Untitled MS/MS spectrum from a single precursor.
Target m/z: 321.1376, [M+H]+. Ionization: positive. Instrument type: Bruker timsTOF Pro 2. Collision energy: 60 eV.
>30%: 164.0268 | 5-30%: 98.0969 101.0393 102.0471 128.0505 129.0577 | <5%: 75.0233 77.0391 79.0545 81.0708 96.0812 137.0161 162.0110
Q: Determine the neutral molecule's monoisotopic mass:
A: 320.1292
Q: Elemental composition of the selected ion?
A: C17H22ClN2O2+
Q: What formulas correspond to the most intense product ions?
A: 164.0268 C9H7ClN+, 129.0577 C9H7N+, 128.0505 C9H6N+, 101.0393 C8H5+, 98.0969 C6H12N+
Q: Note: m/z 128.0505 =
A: C9H6N+
Q: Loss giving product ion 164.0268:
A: C8H15NO2
Q: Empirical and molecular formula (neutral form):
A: C17H21ClN2O2
Q: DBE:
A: 8
Q: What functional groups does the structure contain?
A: amide; methoxy; benzene ring; indole; piperidine; aryl chloride
Q: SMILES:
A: COCC1CCN(C(=O)Cc2c[nH]c3ccc(Cl)cc23)CC1
